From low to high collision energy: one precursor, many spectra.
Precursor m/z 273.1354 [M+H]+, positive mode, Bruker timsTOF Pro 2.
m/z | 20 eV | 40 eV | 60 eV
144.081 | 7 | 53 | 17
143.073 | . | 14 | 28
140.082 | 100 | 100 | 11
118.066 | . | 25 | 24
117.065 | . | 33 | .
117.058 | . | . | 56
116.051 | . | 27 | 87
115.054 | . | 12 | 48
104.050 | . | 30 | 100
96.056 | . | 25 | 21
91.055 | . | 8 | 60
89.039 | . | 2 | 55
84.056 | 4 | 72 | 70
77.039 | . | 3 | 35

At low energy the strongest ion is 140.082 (C6H10N3O+), but at high energy 104.050 (C7H6N+) outgrows it.
1. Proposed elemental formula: C14H16N4O2
2. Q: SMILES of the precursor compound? Cc1cn(CC(O)COc2cccc3[nH]ccc23)nn1
